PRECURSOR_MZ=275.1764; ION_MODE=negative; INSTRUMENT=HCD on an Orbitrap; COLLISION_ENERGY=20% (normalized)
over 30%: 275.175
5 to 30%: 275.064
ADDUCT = [M-H]-
CANDIDATE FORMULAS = C16H24N2O2 (-0.4 ppm), C11H25ClN6 (+2.7 ppm), C9H24N8S (-2.9 ppm), C13H25FN2O3 (-4.5 ppm)
FORMULA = C16H24N2O2
